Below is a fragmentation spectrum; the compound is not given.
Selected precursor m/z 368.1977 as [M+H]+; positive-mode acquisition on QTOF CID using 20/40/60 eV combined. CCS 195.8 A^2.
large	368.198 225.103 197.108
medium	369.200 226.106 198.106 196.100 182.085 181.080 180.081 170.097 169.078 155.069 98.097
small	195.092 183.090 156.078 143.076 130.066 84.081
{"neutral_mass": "367.1896", "precursor_ion": "C21H26N3O3+", "formula": "C21H25N3O3", "groups": "ester; amide; benzene ring; piperidine; pyrazole", "smiles": "C1CCCCN1C(=O)COC(=O)c1cnn(-c2ccccc2C)c1C1CC1", "name": "2-oxo-2-(piperidin-1-yl)ethyl 5-cyclopropyl-1-(2-methylphenyl)-1H-pyrazole-4-carboxylate"}
